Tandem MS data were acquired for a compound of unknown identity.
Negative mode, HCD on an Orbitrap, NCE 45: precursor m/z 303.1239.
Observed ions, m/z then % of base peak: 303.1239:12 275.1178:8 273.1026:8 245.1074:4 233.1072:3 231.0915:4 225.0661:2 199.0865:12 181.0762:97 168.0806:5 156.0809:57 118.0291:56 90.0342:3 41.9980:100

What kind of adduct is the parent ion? [M-H]-. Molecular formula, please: C18H16N4O. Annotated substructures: amide; benzene ring; pyridine. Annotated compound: 2,6-dimethyl-N'-(3-pyridinylmethylene)-3-quinolinecarbohydrazide. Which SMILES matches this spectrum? Cc1ccc2nc(C)c(C(=O)NN=Cc3cccnc3)cc2c1.
